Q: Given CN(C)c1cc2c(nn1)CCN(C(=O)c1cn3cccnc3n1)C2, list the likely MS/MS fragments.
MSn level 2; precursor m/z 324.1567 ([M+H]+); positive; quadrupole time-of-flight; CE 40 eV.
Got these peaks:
120.056 14
134.072 6
134.097 2
135.079 3
146.036 23
162.102 7
163.099 16
177.114 28
178.122 100
205.108 30
324.160 8
Ion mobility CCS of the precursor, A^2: 177.8
